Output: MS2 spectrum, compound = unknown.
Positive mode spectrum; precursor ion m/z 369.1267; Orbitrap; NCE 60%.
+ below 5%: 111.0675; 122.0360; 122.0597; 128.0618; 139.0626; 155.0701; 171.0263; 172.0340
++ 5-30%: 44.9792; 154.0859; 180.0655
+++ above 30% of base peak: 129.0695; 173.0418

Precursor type [M+H]+; M(neutral) = 369.1267 - 1.0073 = 368.1194 Da.
With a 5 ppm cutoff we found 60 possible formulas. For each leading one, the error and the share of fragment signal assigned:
C20H20N2O3S -0.1 ppm, 100%
C11H22FN6O3PS -0.4 ppm, 100%
C10H18F2N8O3S +1.0 ppm, 100%
C14H21N6O2PS +2.7 ppm, 96%
C17H21FN2O4S -3.2 ppm, 100%
Equal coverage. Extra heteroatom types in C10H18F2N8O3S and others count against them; C20H20N2O3S stands (-0.1 ppm, RDBE 12).
Observed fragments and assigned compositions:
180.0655 C9H10NO3+, loss of C11H11NS
173.0418 C11H9S+, loss of C9H12N2O3
172.0340 C11H8S+, loss of C9H13N2O3
154.0859 C8H12NO2+, loss of C12H9NOS
Fragment-to-structure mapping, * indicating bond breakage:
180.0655 *C(=O)Nc1cc(OC)cc(OC)c1
173.0418 *Cc1ccccc1-c1ccsc1
172.0340 *Cc1ccccc1-c1ccsc1
154.0859 *Nc1cc(OC)cc(OC)c1
The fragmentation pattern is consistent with COc1cc(NC(=O)NCc2ccccc2-c2ccsc2)cc(OC)c1, formula C20H20N2O3S.
Isomers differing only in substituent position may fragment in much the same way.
